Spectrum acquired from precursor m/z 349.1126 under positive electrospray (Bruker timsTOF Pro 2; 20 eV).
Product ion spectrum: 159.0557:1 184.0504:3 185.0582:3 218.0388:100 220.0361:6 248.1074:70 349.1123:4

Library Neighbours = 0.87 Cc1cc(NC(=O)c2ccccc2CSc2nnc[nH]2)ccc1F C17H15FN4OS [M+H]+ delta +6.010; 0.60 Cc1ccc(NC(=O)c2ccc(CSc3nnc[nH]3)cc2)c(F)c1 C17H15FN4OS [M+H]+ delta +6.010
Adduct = [M+H]+
Formula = C19H16N4OS
Groups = amide, thioether, benzene ring, alkyne
Smiles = C#Cc1cccc(N(C)C(=O)c2ccccc2CSc2nnc[nH]2)c1
